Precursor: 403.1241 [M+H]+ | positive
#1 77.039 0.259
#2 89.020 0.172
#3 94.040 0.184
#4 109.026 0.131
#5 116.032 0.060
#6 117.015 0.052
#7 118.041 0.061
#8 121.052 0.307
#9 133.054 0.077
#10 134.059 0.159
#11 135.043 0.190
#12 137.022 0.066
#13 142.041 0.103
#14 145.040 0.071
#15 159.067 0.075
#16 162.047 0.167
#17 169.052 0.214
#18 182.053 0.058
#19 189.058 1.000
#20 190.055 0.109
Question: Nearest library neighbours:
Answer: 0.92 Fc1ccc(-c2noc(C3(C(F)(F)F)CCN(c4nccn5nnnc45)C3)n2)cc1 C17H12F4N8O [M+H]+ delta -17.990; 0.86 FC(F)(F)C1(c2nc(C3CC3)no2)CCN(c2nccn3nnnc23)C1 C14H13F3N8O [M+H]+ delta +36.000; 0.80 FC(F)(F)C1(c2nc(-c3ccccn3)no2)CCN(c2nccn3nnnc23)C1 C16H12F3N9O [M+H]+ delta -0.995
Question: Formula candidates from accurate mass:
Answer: C20H25Cl2FO3 (+0.9 ppm), C17H13F3N8O (+0.9 ppm), C17H21F3N4S2 (+2.1 ppm), C15H28Cl2N2O4S (+5.3 ppm), C16H23FN4O3S2 (-6.8 ppm); 180 CHNOPSFCl formulas within 10 ppm
Question: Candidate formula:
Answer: C17H13F3N8O
Question: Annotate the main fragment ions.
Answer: 145.040 C8H5N2O+; 109.026 C4H4F3+; 89.020 C4H3F2+
Question: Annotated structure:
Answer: FC(F)(F)C1(c2nc(-c3ccccc3)no2)CCN(c2nccn3nnnc23)C1
Question: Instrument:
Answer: Bruker timsTOF Pro 2
Question: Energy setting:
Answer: 60 eV
Question: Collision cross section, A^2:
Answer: 188.6
